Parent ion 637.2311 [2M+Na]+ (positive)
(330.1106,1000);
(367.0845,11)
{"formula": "C19H17NO3", "precursor_ion": "C38H34N2NaO6+", "instrument": "Bruker timsTOF Pro 2", "collision_energy": "20 eV", "ccs": "264.2"}
